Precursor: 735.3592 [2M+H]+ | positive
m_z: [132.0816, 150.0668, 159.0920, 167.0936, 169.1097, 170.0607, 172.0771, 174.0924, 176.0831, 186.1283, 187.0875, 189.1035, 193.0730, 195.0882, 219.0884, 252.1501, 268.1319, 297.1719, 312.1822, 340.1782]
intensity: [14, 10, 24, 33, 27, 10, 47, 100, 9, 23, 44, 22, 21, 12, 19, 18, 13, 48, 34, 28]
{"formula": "C18H21N7O2", "precursor_ion": "C36H43N14O4+", "rdbe": "12", "groups": "amide, benzene ring, piperidine", "smiles": "CCc1ccccc1-n1cc(C(=O)N2CCCC(c3nc(=O)[nH][nH]3)C2)nn1", "instrument": "Bruker timsTOF Pro 2", "collision_energy": "60 eV", "ccs": "264.2"}
